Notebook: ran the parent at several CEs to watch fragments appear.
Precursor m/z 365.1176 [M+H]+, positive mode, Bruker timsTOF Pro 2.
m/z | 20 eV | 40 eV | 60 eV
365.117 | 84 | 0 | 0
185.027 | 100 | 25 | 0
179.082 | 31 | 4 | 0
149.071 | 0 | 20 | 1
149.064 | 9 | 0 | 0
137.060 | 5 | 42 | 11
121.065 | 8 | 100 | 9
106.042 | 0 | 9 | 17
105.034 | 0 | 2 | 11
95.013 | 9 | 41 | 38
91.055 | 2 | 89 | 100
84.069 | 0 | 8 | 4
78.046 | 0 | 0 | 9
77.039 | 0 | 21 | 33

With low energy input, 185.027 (C8H9O3S+) is the prominent product ion; with high energy input, 91.055 (C7H7+) is.
Q: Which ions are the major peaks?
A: 185.027 C8H9O3S+; 179.082 C9H11N2O2+; 149.071 C8H9N2O+; 137.060 C8H9O2+; 121.065 C8H9O+; 106.042 C7H6O+; 105.034 C7H5O+; 95.013 C5H3O2+
Q: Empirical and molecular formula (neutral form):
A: C17H20N2O5S
Q: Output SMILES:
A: c1c(S(=O)(=O)N2CCN(C(=O)c3ccco3)CC2)ccc(OC)c1C
